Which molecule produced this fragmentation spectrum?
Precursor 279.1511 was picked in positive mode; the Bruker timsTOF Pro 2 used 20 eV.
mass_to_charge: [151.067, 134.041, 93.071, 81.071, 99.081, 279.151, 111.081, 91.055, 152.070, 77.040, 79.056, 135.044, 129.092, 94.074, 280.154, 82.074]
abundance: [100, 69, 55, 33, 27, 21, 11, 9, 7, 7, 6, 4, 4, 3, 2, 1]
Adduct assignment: [M+H]+. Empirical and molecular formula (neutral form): C15H19FN2O2. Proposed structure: N#Cc1cc(CNC2(CCO)CCOCC2)ccc1F.
